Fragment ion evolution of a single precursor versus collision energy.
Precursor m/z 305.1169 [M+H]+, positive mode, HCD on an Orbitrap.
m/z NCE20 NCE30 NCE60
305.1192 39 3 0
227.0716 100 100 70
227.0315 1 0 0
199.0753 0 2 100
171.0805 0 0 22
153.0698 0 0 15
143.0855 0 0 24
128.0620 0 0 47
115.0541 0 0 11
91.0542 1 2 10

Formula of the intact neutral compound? C20H16O3
Q: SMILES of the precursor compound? Cc1coc2cc3oc(=O)c(Cc4ccccc4)c(C)c3cc12
